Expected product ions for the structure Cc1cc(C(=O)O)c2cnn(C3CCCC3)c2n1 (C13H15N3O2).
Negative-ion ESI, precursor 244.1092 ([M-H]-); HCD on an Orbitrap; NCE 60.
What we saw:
high [over 30%]: [116.0250 [C6H2N3-],131.0485 [C7H5N3-],200.1189 [C12H14N3-]]
mid [5 to 30%]: [93.0090,120.0199,130.0532 [C8H6N2-],132.0562 [C7H6N3-],134.0356 [C6H4N3O-],144.0688 [C9H8N2-],145.0767,150.0921,158.0844 [C10H10N2-],173.1080]
low [up to 5%]: [40.0188,41.0140,94.0658,120.0814,147.0434 [C7H5N3O-],148.0149,171.0922 [C11H11N2-]]
